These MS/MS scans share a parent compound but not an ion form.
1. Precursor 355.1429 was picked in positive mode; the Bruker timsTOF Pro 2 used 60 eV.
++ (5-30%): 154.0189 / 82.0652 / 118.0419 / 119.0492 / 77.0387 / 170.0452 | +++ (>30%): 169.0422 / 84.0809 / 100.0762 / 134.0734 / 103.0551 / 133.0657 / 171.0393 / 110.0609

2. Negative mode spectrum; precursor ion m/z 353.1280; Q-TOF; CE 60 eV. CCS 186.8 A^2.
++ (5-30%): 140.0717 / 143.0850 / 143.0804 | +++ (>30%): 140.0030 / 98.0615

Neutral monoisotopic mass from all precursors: 354.1356 from 355.1429 as [M+H]+, 354.1353 from 353.1280 as [M-H]-.
Deduce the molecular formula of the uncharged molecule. C17H23ClN2O4
Give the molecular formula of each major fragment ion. from the [M+H]+ precursor, 169.0422 C9H10ClO+; 133.0657 C9H9O+; 103.0551 C8H7+; 100.0762 C5H10NO+; 84.0809 C5H10N+
Which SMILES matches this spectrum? COc1ccc(CCNC(=O)C2(O)CCCN(C(C)=O)C2)c(Cl)c1
Name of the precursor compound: 1-acetyl-N-[2-(2-chloro-4-methoxyphenyl)ethyl]-3-hydroxypiperidine-3-carboxamide
